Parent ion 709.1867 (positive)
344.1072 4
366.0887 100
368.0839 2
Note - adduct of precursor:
[2M+Na]+
Neutral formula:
C17H17N3O3S
Determine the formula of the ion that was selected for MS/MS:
C34H34N6NaO6S2+
Instrument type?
Bruker timsTOF Pro 2
CE:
20/40/60 eV combined
CCS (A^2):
256.0
